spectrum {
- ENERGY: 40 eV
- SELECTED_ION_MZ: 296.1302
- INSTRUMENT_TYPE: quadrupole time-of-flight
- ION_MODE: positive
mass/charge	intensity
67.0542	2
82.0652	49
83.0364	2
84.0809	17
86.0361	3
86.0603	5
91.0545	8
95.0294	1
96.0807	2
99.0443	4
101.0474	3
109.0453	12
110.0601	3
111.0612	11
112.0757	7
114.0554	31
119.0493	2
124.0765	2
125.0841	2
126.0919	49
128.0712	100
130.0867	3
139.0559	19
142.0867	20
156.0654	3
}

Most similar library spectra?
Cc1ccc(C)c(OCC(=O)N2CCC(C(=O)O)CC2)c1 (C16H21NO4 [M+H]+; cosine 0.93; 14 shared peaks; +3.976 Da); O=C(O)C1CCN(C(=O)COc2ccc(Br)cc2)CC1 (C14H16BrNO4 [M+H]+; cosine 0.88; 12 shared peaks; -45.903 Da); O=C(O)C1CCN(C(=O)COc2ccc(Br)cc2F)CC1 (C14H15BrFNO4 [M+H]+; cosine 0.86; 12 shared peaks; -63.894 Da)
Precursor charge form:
[M+H]+
Which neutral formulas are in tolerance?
C15H18FNO4 (+3.2 ppm), C16H19F2NS (+7.8 ppm), C6H17F4N7S (+9.1 ppm); 26 CHNOPSFCl formulas within 10 ppm
Provide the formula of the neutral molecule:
C15H18FNO4
Main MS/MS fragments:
128.0712 C6H10NO2+; 126.0919 C7H12NO+; 82.0652 C5H8N+
Indicative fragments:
109.0453 = fluorobenzyl, 84.0809 = tetrahydropyridinium (piperidine type)
Deduced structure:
Cc1ccc(F)c(OCC(=O)N2CCC(C(=O)O)CC2)c1
Identified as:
1-[2-(2-fluoro-5-methylphenoxy)acetyl]piperidine-4-carboxylic acid
